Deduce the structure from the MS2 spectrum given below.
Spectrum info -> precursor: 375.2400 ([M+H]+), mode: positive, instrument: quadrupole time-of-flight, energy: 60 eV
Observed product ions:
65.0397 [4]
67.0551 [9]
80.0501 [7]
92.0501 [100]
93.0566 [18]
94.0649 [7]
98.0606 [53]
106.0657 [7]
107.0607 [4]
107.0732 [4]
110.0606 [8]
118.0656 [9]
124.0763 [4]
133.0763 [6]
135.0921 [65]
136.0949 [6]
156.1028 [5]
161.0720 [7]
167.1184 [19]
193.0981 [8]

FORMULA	C20H30N4O3
SMILES	COCCN(Cc1ccccn1)C(=O)C1CCN(C(=O)N2CCCC2)CC1
